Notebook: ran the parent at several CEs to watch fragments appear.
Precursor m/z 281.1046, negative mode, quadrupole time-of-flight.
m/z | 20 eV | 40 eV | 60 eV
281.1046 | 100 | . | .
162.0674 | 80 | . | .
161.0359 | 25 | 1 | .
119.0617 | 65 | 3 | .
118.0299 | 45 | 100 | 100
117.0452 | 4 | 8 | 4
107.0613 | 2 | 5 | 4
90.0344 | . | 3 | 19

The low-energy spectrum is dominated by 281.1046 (C15H13N4O2-), the high-energy spectrum by 118.0299 (C7H4NO-).
{"adduct": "[M-H]-", "formula": "C15H14N4O2", "smiles": "O=C(c1cc2ncccc2o1)N1CCCC1c1ncc[nH]1"}
